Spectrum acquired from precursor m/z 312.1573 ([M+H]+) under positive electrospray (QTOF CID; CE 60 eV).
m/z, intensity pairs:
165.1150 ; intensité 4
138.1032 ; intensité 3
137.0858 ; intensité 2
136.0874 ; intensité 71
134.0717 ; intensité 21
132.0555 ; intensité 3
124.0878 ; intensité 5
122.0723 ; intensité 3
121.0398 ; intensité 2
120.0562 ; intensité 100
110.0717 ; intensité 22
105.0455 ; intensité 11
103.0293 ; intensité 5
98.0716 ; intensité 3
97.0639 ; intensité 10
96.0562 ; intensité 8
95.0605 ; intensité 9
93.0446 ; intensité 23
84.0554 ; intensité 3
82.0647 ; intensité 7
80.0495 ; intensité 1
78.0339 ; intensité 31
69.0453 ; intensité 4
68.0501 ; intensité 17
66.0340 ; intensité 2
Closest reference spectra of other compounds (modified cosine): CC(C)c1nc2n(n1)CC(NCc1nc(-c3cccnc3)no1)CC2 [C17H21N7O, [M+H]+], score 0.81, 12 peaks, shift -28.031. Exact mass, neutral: 311.1495. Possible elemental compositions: C15H17N7O (+1.8 ppm), C20H19F2N (+4.7 ppm), C17H26ClNS (+8.3 ppm), C14H24F3NOS (-9.8 ppm); 31 CHNOPSFCl formulas within 10 ppm. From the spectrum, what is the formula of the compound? C15H17N7O. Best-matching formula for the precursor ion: C15H18N7O+. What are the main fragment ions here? 136.0874 C7H10N3+; 120.0562 C6H6N3+; 78.0339 C5H4N+. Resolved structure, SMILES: Cc1nc2n(n1)CC(NCc1nc(-c3cccnc3)no1)CC2.
